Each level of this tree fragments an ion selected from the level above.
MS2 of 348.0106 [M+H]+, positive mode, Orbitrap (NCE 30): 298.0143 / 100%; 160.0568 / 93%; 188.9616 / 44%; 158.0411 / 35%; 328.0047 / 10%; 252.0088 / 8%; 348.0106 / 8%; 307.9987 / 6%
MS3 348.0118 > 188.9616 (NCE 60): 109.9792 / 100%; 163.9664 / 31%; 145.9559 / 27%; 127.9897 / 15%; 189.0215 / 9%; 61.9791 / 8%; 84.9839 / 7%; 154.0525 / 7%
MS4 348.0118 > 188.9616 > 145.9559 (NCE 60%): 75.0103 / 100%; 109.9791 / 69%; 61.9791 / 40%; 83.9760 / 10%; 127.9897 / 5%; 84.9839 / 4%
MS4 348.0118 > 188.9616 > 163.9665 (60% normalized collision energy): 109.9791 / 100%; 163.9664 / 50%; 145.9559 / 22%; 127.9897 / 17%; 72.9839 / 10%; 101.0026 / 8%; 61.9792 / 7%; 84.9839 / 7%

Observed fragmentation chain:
C13H10Cl2F2N3O2+ -(C7H7F2NO)-> C6H3Cl2N2O+ -(CHNO)-> C5H2Cl2N+
Formula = C13H9Cl2F2N3O2
Smiles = Clc1cc(Cl)cnc1NC(=O)c1oc(C2CC2)nc1C(F)F
